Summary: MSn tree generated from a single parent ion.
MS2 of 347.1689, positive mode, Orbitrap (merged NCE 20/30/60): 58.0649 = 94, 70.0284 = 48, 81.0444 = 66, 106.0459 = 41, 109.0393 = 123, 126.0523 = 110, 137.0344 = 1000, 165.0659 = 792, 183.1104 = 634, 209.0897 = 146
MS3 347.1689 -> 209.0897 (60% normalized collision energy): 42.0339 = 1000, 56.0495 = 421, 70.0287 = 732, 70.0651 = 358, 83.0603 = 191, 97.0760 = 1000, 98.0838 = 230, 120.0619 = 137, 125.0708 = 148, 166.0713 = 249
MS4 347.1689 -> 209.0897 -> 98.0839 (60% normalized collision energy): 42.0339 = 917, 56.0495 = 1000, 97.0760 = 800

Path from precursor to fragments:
C15H22F3N4O2+ -(C7H10N2O)-> C8H12F3N2O+ -(C3H2F3O)-> C5H10N2+
Q: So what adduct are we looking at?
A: [M+H]+
Q: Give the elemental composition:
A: C15H21F3N4O2
Q: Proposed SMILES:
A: C(N1CCN(C(=O)Nc2cccnc2OCC)CC1C)C(F)(F)F
